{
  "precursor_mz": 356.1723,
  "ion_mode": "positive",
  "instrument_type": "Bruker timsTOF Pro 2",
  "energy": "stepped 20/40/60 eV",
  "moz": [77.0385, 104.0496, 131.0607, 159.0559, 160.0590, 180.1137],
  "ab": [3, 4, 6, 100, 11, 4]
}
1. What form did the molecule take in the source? [M+H]+
2. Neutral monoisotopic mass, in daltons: 355.1644
3. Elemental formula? C18H21N5O3
4. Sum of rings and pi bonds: 11
5. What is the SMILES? Cc1ccn2ncc(C(=O)N3CCCC(O)(Cc4nc(C)no4)C3)c2c1
